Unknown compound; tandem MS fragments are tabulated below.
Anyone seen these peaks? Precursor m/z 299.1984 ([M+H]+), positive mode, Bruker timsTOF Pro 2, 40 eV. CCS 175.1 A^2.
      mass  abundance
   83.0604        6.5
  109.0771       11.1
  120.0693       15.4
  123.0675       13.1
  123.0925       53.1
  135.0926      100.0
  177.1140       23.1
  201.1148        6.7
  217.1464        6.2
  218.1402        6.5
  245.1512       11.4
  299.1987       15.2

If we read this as [M+H]+, the neutral should be 299.1984 - 1.0073 = 298.1911 Da.
Formula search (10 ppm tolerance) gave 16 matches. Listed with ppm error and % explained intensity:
C16H22N6 +1.8 ppm, 100%
C13H23FN6O -2.1 ppm, 88%
C15H27ClN4 -4.4 ppm, 79%
C15H26N2O4 +6.3 ppm, 100%
C13H26N6S -9.5 ppm, 88%
Coverage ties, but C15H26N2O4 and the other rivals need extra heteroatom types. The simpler C16H22N6 is right (+1.8 ppm; RDBE 9).
Main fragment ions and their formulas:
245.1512 C12H17N6+, loss of C4H6
201.1148 C11H13N4+, loss of C5H10N2
177.1140 C9H13N4+, loss of C7H10N2
135.0926 C8H11N2+, loss of C8H12N4
123.0925 C7H11N2+, loss of C9H12N4
123.0675 C5H7N4+, loss of C11H16N2
120.0693 C7H8N2+, loss of C9H15N4
109.0771 C6H9N2+, loss of C10H14N4
83.0604 C4H7N2+, loss of C12H16N4
Fragment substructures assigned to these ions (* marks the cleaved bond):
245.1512 *Nc1cc(N2CCC(c3nccn3C)C2)ncn1
201.1148 *CCN(C*)c1cc(NCC2CC2)ncn1
135.0926 *CCC(C*)c1nccn1C
83.0604 *c1nccn1C
Assigned: N-(cyclopropylmethyl)-6-[3-(1-methyl-1H-imidazol-2-yl)pyrrolidin-1-yl]pyrimidin-4-amine / C16H22N6 / C1CC1CNc1cc(N2CCC(c3nccn3C)C2)ncn1
